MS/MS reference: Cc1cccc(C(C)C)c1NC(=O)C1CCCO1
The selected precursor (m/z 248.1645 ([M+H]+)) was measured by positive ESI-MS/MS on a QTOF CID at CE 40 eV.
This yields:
Product m/z: 71.0500 91.0543 93.0577 105.0701 106.0656 108.0812 118.0664 133.1027 134.0613 134.0972 150.1291 158.0970
int: 100 46 13 19 20 46 9 8 12 8 13 22
annotation: [C4H7O+] [C7H7+] - - [C7H8N+] [C7H10N+] [C8H8N+] [C10H13+] [C8H8NO+] [C9H12N+] [C10H16N+] [C11H12N+]
CCS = 155.7
